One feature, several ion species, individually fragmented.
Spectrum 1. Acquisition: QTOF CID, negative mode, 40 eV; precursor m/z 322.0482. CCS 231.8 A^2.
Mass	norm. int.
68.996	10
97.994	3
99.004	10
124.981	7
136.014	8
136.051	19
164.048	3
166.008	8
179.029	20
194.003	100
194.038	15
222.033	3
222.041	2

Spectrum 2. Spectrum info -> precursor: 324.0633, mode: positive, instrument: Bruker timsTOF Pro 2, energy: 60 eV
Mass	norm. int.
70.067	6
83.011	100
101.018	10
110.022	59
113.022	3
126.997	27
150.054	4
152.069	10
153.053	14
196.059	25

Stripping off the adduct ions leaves 323.0555 from 322.0482 as [M-H]-; 323.0560 from 324.0633 as [M+H]+.
Formula	C11H12F3N3O3S
Fragments	from the [M+H]+ precursor, 152.069 C6H9F3N+, 150.054 C6H7F3N+, 110.022 C3H3F3N+, 83.011 C2H2F3+, 70.067 C4H8N+
Smiles	O=C(Nc1nccs1)C1CCCN1C(=O)OCC(F)(F)F
Name	2,2,2-trifluoroethyl 2-[(1,3-thiazol-2-yl)carbamoyl]pyrrolidine-1-carboxylate
